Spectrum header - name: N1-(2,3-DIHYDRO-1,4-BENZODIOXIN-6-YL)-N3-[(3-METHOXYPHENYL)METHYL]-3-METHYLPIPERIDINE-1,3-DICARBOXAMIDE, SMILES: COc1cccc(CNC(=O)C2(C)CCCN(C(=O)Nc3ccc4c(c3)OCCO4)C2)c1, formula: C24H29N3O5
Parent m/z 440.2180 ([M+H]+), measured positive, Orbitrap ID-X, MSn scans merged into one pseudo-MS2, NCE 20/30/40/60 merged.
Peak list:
m/z=51.023; rel=6
m/z=52.031; rel=9
m/z=65.038; rel=47
m/z=70.065; rel=9
m/z=77.038; rel=7
m/z=78.046; rel=38
m/z=91.054; rel=100
m/z=98.096; rel=24
m/z=121.065; rel=48
m/z=261.160; rel=10
m/z=263.175; rel=20
m/z=289.155; rel=14
